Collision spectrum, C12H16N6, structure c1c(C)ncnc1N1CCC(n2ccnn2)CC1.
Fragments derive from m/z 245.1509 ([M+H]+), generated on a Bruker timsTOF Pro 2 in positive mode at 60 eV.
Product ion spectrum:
176.119 129 C10H14N3+
148.088 148 C8H10N3+
146.072 57 C8H8N3+
136.087 42 C7H10N3+
134.072 418 C7H8N3+
122.072 641 C6H8N3+
121.076 192 C7H9N2+
108.068 141 C6H8N2+
107.061 114 C6H7N2+
94.053 999 C5H6N2+
93.045 61 C5H5N2+
80.050 59 C5H6N+
Ion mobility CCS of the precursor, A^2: 152.3
